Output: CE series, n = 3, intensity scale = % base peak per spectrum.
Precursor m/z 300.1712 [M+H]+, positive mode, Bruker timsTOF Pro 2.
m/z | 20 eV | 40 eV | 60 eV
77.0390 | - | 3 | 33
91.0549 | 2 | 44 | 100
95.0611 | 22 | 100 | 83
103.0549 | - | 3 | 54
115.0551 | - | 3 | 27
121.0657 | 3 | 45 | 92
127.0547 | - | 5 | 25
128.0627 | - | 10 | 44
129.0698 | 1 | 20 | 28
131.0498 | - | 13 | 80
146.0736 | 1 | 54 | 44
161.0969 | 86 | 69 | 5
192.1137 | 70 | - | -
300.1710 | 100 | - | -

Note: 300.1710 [C17H22N3O2+] is the top peak at low CE, replaced by 91.0549 [C7H7+] once the energy is high.
{"formula": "C17H21N3O2", "smiles": "COc1ccc(C2CCCN2C(=O)Cn2cc(C)cn2)cc1", "name": "1-[2-(4-methoxyphenyl)pyrrolidin-1-yl]-2-(4-methyl-1H-pyrazol-1-yl)ethan-1-one"}
